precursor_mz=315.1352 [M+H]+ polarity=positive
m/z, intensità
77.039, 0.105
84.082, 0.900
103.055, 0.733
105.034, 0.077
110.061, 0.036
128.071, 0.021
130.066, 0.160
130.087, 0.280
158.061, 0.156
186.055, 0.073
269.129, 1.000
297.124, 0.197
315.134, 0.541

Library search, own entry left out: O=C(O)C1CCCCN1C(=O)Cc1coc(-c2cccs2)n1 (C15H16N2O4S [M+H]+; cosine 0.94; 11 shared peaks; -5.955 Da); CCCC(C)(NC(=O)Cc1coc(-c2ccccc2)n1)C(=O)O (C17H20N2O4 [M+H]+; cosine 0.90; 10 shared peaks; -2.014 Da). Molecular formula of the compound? C17H18N2O4. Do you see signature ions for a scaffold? 84.082 = tetrahydropyridinium (piperidine type); 77.039 = phenyl. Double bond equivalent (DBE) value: 10. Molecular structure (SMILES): C1CCC(C(=O)O)N(C(=O)Cc2coc(-c3ccccc3)n2)C1. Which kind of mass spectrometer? Bruker timsTOF Pro 2. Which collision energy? stepped 20/40/60 eV.
